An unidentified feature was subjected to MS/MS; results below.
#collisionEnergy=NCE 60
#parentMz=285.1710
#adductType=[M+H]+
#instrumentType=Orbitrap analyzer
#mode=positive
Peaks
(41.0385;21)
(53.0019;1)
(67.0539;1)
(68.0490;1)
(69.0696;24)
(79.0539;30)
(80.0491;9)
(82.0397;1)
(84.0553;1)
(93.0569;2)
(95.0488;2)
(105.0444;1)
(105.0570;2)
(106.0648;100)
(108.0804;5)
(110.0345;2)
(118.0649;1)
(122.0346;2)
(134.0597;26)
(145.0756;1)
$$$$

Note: [M+H]+ assumed; M = 285.1710 - 1.0073 = 284.1637 Da.
With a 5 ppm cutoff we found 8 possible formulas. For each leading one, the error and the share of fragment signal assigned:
C16H20N4O 0.0 ppm, 100%
C16H28S2 +1.7 ppm, 33%
C13H21FN4O2 -4.0 ppm, 100%
C11H20F4N4 +4.6 ppm, 22%
C15H24O5 +4.7 ppm, 34%
Fragment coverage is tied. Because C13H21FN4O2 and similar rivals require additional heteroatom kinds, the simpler C16H20N4O is chosen (0.0 ppm; RDBE 9).
Taking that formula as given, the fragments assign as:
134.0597 C8H8NO+, loss of C8H13N3
108.0804 C7H10N+, loss of C9H11N3O
106.0648 C7H8N+, loss of C9H13N3O
80.0491 C5H6N+, loss of C11H15N3O
69.0696 C5H9+, loss of C11H12N4O
41.0385 C3H5+, loss of C13H16N4O
Rough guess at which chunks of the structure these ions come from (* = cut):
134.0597 *C(=O)c1cc[nH]c1C1CC1
108.0804 *c1cc[nH]c1C1CC1
106.0648 *c1cc[nH]c1C1CC1
69.0696 *C(C)C1CC1
The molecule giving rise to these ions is CC(C1CC1)n1cc(NC(=O)c2cc[nH]c2C2CC2)cn1 (C16H20N4O).
